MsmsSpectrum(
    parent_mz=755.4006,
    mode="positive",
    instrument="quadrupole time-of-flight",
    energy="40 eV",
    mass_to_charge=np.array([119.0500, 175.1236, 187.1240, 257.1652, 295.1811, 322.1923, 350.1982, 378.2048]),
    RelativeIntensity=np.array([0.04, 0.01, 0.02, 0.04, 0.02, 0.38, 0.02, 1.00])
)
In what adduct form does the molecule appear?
[2M+H]+
Exact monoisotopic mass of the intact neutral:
377.1964
What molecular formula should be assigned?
C20H23N7O
MS2 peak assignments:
378.2048 C20H24N7O+; 119.0500 C8H7O+
Tentative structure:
Cc1cccc(C(=O)NCC23CCCC2CN(c2ccc4nnnn4n2)C3)c1
